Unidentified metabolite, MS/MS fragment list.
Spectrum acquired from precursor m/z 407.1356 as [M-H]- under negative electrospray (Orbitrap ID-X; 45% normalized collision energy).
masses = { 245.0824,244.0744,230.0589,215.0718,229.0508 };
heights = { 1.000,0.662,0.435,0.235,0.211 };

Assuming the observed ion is [M-H]-, M is 407.1356 + 1.0073 = 408.1429 Da.
Exam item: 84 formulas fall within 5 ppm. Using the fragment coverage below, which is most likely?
C21H28O4S2 -0.1 ppm, 100%
C11H18F2N10O5 -0.2 ppm, 100%
C21H20N4O5 -1.2 ppm, 100%
C20H24O9 +2.1 ppm, 100%
Coverage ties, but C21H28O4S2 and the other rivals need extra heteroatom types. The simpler C20H24O9 is right (+2.1 ppm; RDBE 9).
Interpreting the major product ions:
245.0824 C14H13O4-, loss of an anhydrohexose (C6H10O5)
244.0744 C14H12O4-, loss of C6H11O5
230.0589 C13H10O4-, loss of C7H13O5
229.0508 C13H9O4-, loss of C7H14O5
215.0718 C13H11O3-, loss of C7H12O6
Natural-product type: Polyketides; Naphthalenes
What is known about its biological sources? Senna alexandrina
Annotated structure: Tinnevellin glucoside (C20H24O9), COc1cc(OC2OC(CO)C(O)C(O)C2O)cc2cc(C)c(C(C)=O)c(O)c12
